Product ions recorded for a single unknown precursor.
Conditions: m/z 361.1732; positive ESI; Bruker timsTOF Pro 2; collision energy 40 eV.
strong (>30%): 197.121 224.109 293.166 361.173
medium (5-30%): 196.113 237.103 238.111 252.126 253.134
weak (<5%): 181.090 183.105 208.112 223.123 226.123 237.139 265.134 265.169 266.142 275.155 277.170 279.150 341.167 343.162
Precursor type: [M+H]+
Report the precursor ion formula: C20H23F2N2O2+
Product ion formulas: 253.134 C16H17N2O+; 252.126 C16H16N2O+; 208.112 C15H14N+
Loss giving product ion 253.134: C4H6F2O
Predicted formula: C20H22F2N2O2
Suggested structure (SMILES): FC(F)OC1CCN(C(=O)c2cc(C3CC3)nc3cc(C)cc(C)c23)C1
